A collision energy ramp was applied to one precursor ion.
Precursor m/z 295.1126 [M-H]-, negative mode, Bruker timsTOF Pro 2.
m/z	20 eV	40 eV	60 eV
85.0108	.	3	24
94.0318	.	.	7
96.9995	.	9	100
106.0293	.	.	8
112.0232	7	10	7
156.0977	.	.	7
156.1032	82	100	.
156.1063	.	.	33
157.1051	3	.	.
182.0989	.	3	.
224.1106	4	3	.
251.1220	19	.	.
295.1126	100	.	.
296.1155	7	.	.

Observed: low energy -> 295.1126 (C14H19N2O3S-) base peak; high energy -> 96.9995 (C4H3NS-) base peak.
Q: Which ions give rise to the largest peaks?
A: 251.1220 C13H19N2OS-, 156.1032 C8H14NO2-, 96.9995 C4H3NS-
Q: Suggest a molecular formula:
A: C14H20N2O3S
Q: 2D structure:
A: CC1CCC(NC(=O)CCc2cscn2)(C(=O)O)CC1
